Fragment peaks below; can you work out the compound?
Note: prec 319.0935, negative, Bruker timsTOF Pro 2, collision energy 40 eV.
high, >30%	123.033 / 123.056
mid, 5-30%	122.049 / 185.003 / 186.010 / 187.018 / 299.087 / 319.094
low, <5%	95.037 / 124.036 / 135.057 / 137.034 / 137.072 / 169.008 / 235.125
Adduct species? [M-H]-
Best-fit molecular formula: C13H18F2N2O3S
Proposed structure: Cc1cc(NS(=O)(=O)CC2CCCC(F)(F)C2)c[nH]c1=O
